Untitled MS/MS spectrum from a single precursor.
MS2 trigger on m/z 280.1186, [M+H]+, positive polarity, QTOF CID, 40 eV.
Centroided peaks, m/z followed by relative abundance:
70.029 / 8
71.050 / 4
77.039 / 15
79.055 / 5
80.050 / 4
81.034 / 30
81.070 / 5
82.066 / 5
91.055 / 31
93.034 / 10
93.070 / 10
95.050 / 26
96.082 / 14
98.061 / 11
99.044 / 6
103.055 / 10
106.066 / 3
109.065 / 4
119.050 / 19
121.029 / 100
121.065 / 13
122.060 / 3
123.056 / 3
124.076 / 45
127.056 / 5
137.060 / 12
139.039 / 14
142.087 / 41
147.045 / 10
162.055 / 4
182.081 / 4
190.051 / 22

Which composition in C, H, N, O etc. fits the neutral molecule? C14H17NO5. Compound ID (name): 4-(2-{[(1s,3s)-3-hydroxycyclobutyl]formamido}ethoxy)benzoic acid. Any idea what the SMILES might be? O=C(O)c1ccc(OCCNC(=O)C2CC(O)C2)cc1.
